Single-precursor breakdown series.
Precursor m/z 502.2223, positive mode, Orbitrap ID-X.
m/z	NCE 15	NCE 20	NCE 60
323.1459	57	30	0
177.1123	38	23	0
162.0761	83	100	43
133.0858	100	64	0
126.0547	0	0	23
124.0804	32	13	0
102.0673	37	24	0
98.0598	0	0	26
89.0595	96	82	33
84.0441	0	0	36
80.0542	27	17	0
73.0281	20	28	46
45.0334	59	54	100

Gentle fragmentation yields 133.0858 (C6H13O3+) as the main ion, while stronger fragmentation makes 45.0334 (C2H5O+) the main ion.
Precursor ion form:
[M+H]+
Fragment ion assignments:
323.1459 C12H23N2O8+, 177.1123 C8H17O4+, 162.0761 C6H12NO4+, 133.0858 C6H13O3+, 126.0547 C6H8NO2+, 102.0673 C5H10O2+, 98.0598 C5H8NO+, 89.0595 C4H9O2+
So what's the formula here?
C18H35N3O13
Inferred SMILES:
C1(O)C(CO)OC(OC2C(CO)OC(OC3C(CO)OC(O)C(N)C3O)C(N)C2O)C(N)C1O
Title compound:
D-Glucosaminide
